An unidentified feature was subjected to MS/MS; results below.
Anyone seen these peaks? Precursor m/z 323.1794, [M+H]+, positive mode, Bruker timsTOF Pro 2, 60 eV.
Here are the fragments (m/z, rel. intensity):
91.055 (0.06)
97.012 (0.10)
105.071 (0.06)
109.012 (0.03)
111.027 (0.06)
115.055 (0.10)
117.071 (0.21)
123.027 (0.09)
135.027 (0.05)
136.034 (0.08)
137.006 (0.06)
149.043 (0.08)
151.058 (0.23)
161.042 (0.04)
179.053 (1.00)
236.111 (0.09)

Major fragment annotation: 236.111 C13H18NOS+; 179.053 C10H11OS+; 151.058 C9H11S+; 123.027 C7H7S+; 97.012 C5H5S+. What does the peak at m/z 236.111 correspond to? C13H18NOS+. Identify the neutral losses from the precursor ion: C4H9NO (morpholine) to 236.111. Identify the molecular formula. C17H26N2O2S. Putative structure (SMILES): O=C(NC(C)CN1CCOCC1)c1csc2c1CCC(C)C2.
